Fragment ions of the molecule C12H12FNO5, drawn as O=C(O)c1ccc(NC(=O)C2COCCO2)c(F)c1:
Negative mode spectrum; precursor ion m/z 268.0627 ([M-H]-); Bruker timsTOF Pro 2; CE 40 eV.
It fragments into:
90.0346:3, 118.0295:100, 132.0444:4, 144.0458:8, 159.0330:33, 161.0472:3, 162.0188:6, 204.0661:52
CCS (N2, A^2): 265.2
